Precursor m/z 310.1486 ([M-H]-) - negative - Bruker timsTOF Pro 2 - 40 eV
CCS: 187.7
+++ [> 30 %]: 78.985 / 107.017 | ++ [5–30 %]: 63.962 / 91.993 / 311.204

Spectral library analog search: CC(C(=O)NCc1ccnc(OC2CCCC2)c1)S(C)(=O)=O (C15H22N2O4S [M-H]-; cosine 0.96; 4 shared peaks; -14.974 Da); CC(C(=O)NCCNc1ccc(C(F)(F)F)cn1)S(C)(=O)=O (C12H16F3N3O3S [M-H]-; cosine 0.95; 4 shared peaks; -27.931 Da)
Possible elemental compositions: C16H25NO3S (+1.2 ppm), C12H24F2N3O2P (-5.0 ppm), C13H24ClF2N3O (-5.5 ppm), C13H29NO3S2 (-9.7 ppm); 25 CHNOPSFCl formulas within 10 ppm
Which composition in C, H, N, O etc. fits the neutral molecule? C16H25NO3S
Molecule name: N-[1-(4-ethylphenyl)-2-methylpropyl]-2-methanesulfonylpropanamide
Enter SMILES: CCc1ccc(C(NC(=O)C(C)S(C)(=O)=O)C(C)C)cc1
